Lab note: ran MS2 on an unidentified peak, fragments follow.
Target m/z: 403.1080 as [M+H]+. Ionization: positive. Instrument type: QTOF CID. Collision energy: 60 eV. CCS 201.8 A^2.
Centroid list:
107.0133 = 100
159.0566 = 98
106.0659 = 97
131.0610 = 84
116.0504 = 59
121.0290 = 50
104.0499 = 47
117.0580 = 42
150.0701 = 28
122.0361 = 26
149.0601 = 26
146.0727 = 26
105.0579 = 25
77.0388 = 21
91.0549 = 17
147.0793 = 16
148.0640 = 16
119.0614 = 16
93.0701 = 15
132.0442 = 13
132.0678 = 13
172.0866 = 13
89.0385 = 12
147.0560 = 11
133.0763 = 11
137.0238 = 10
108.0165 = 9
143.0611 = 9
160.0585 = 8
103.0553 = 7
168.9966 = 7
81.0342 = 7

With [M+H]+ as the ion type, we get M = 403.1080 - 1.0073 = 402.1007.
10 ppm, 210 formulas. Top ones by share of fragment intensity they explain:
C11H18N10O3S2 +0.6 ppm, 100%
C18H15F5N2O3 +1.1 ppm, 100%
C13H13F3N8O4 -1.1 ppm, 100%
C16H12F2N8O3 +1.7 ppm, 100%
C18H18N4O5S +2.3 ppm, 100%
Product-ion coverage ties C18H18N4O5S with C11H18N10O3S2; formula assigned as C18H18N4O5S (+2.3 ppm, RDBE 12).
My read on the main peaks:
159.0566 C9H7N2O+, loss of C9H12N2O4S
149.0601 C9H9O2+, loss of C9H10N4O3S
146.0727 C8H8N3+, loss of C10H11NO5S
121.0290 C7H5O2+, loss of C11H14N4O3S
107.0133 C6H3O2+, loss of C12H16N4O3S
106.0659 C7H8N+, loss of C11H11N3O5S
104.0499 C7H6N+, loss of C11H13N3O5S
Substructure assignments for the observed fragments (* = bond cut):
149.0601 *c1ccc2c(c1)OCCCO2
106.0659 *Nc1cccc(*)c1C
104.0499 *Nc1cccc(*)c1C
Formula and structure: C18H18N4O5S; Cc1c(NS(=O)(=O)c2ccc3c(c2)OCCCO3)cccc1-n1cn[nH]c1=O
